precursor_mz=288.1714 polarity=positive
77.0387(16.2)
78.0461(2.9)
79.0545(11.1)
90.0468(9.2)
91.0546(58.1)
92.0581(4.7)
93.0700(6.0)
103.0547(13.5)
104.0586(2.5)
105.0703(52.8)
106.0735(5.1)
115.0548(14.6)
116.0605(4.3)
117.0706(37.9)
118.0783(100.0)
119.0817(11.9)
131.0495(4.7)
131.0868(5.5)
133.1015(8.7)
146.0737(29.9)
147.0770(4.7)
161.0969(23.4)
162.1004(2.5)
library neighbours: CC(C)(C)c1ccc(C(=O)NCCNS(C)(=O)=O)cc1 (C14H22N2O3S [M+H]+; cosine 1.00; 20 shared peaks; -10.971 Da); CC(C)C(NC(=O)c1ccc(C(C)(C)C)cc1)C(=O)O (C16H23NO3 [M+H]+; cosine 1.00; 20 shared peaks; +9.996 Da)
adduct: [M+H]+
formula: C16H21N3O2
fragments: 161.0969 C11H13O+, 118.0783 C9H10+, 117.0706 C9H9+
smiles: Cc1noc(CCNC(=O)c2ccc(C(C)(C)C)cc2)n1
name: 4-tert-butyl-N-[2-(3-methyl-1,2,4-oxadiazol-5-yl)ethyl]benzamide
instrument: Bruker timsTOF Pro 2
collision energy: 60 eV
ccs: 176.0
